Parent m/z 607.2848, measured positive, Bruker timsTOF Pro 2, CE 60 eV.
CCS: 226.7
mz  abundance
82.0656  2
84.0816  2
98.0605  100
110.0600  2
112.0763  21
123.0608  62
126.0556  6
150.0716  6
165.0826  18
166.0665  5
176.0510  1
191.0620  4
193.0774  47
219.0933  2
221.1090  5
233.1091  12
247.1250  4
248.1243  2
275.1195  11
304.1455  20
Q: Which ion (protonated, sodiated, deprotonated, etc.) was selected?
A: [2M+H]+
Q: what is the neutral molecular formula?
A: C16H18FN3O2
Q: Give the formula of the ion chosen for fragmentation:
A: C32H37F2N6O4+
Q: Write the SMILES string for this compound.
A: n1c(Cc2cccc(C)c2F)noc1C1(C)CCC(=O)NC1
Q: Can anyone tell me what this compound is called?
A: 5-{3-[(2-fluoro-3-methylphenyl)methyl]-1,2,4-oxadiazol-5-yl}-5-methylpiperidin-2-one
